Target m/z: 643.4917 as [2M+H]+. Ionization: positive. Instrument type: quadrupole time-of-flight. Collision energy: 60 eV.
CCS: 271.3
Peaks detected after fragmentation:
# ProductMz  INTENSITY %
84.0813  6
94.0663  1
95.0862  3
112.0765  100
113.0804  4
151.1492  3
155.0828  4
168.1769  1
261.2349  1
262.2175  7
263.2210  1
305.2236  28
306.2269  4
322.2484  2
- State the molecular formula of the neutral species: C18H31N3O2
- Deduced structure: C1CN(C(N)=O)CCC1C(=O)NC1CCC2(CCCCC2)CC1
- What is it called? N4-{spiro[5.5]undecan-3-yl}piperidine-1,4-dicarboxamide
